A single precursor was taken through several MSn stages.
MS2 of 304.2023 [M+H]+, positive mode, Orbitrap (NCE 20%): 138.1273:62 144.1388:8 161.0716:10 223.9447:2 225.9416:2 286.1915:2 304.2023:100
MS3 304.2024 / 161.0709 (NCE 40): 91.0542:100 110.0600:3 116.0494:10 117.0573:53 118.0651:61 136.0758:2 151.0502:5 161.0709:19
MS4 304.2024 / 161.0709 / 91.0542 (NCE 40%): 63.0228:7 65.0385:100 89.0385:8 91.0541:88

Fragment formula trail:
C17H26N3O2+, minus C8H17NO gives C9H9N2O+, minus C2H2N2O gives C7H7+
Formula: C17H25N3O2. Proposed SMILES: COc1cc(C)cnc1C(=O)NCC1CCN(C2CC2)CC1.
